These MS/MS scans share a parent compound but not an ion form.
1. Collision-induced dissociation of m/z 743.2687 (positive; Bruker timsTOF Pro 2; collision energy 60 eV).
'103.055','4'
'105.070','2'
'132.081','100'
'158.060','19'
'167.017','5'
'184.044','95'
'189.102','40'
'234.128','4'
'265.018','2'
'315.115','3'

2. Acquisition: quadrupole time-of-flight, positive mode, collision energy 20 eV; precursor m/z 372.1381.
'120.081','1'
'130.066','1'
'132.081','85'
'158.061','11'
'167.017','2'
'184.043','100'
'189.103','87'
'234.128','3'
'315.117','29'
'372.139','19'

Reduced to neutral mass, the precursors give 371.1307 from 743.2687 as [2M+H]+, 371.1308 from 372.1381 as [M+H]+.
Q: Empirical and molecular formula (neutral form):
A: C19H21N3O3S
Q: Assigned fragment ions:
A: from the [M+H]+ precursor, 315.117 C17H19N2O2S+; 189.103 C11H13N2O+; 184.043 C8H10NO2S+; 158.061 C10H8NO+; 132.081 C9H10N+
Q: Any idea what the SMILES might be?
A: Cc1ccc2cc(C(=O)N(C)C(C)c3cccc(S(N)(=O)=O)c3)[nH]c2c1
